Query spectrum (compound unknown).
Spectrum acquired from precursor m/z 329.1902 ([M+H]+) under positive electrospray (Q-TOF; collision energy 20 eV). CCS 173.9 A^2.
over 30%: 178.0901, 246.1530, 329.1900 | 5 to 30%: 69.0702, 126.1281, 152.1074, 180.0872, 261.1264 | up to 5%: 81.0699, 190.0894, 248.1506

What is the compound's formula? C16H28N2O3S
Canonical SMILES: S(C)(=O)(=O)C1CCCCC1NC(=O)N(C1CC1)C(C)C1CC1
